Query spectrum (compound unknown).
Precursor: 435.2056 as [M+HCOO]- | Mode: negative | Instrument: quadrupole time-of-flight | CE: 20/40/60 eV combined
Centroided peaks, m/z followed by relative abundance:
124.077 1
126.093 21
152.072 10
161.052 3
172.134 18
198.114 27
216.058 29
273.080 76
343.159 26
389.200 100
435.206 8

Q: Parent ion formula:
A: C21H28FN4O5-
Q: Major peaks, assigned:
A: 389.200 C20H26FN4O3-; 343.159 C18H20FN4O2-; 273.080 C13H10FN4O2-; 216.058 C11H7FN3O-; 198.114 C10H16NO3-; 172.134 C9H18NO2-; 152.072 C8H10NO2-; 126.093 C7H12NO-
Q: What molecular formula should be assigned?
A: C20H27FN4O3
Q: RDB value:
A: 9
Q: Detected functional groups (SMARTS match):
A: alcohol; urea; benzene ring; imidazole; aryl fluoride
Q: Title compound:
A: 3-[(3-ethoxy-1-hydroxy-2,2-dimethylcyclobutyl)methyl]-1-{[3-fluoro-4-(1H-imidazol-1-yl)phenyl]methyl}urea
Q: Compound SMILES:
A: CCOC1CC(O)(CNC(=O)NCc2ccc(-n3ccnc3)c(F)c2)C1(C)C
